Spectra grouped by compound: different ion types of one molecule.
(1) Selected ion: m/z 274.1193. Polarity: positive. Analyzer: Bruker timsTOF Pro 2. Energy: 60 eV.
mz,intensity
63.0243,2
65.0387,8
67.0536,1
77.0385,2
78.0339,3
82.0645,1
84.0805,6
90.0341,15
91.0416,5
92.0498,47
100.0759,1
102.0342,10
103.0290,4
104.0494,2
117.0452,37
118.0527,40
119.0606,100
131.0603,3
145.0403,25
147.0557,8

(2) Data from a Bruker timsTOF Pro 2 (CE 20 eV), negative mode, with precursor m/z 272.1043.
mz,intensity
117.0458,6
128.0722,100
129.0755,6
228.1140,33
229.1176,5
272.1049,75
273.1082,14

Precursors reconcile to 273.1120 from 274.1193 as [M+H]+; 273.1116 from 272.1043 as [M-H]-.
{"formula": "C14H15N3O3", "fragments": "from the [M+H]+ precursor, 145.0403 C8H5N2O+; 119.0606 C7H7N2+; 118.0527 C7H6N2+; 117.0452 C7H5N2+; 92.0498 C6H6N+", "name": "1-{1H-pyrrolo[2,3-b]pyridine-3-carbonyl}piperidine-3-carboxylic acid", "smiles": "O=C(O)C1CCCN(C(=O)c2c[nH]c3ncccc23)C1"}
